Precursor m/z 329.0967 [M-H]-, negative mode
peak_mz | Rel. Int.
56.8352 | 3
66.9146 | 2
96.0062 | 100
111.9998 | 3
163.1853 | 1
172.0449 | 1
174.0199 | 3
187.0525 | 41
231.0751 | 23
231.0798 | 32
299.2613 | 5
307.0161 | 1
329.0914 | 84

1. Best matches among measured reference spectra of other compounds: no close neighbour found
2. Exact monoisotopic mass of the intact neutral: 330.1038
3. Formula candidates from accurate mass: C17H18N2O3S (+0.5 ppm), C15H23O4PS (-4.5 ppm), C11H23ClN2O5S (+7.1 ppm), C13H24ClFO4S (-8.5 ppm), C14H28Cl2S2 (+9.2 ppm); 74 CHNOPSFCl formulas within 10 ppm
4. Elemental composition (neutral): C17H18N2O3S
5. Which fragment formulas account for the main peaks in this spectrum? 187.0525 C10H7N2O2-
6. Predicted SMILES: COCN1C(=O)CCc2cc(NC(=O)Cc3cccs3)ccc21
7. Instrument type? Bruker timsTOF Pro 2
8. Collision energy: stepped 20/40/60 eV
9. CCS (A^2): 208.0
